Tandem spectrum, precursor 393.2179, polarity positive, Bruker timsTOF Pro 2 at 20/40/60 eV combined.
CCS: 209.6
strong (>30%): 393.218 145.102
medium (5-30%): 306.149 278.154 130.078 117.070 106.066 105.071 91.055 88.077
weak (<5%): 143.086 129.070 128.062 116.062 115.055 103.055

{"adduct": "[M+H]+", "neutral_mass": "392.2100", "precursor_ion": "C24H29N2O3+", "fragments": "145.102 C11H13+; 106.066 C7H8N+; 88.077 C4H10NO+", "diagnostic_ions": "91.055 = benzyl/tropylium", "formula": "C24H28N2O3", "rdbe": "12", "groups": "amide; benzene ring; morpholine", "smiles": "CC1(C(=O)Nc2ccc(CC(=O)N3CCOCC3)cc2)CCCc2ccccc21"}
